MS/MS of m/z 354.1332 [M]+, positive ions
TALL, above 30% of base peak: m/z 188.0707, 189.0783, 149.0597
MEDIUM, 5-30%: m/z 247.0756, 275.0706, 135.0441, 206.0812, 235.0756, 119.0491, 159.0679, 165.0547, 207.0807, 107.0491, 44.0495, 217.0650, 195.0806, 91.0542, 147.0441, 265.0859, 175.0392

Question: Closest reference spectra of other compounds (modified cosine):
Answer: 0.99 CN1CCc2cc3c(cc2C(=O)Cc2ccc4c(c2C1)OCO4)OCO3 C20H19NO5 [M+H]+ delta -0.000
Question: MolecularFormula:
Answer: C20H20NO5+
Question: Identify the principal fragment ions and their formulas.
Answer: 275.0706 C18H11O3+, 206.0812 C11H12NO3+, 189.0783 C11H11NO2+, 188.0707 C11H10NO2+, 159.0679 C10H9NO+, 149.0597 C9H9O2+, 135.0441 C8H7O2+, 119.0491 C8H7O+
Question: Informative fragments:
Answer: 135.0441 = methylenedioxybenzyl or methoxybenzoyl; 107.0491 = hydroxybenzyl; 91.0542 = benzyl/tropylium
Question: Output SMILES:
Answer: c12ccc3c(c1C[N+]1(C)CCc4cc5c(cc4C1(O)C2)OCO5)OCO3
Question: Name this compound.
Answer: Hydroprotopine
Question: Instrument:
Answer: Orbitrap ID-X
Question: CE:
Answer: NCE 60%
